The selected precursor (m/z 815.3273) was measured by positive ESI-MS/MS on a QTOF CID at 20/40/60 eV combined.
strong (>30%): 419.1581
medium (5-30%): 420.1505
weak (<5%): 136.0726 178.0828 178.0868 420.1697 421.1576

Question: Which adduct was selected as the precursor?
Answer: [2M+Na]+
Question: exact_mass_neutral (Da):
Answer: 396.1685
Question: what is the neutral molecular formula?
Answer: C22H24N2O5
Question: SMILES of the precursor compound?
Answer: c1cccc(NC(=O)c2ccc(C(=O)N(CCC(=O)O)CC3CCCO3)cc2)c1
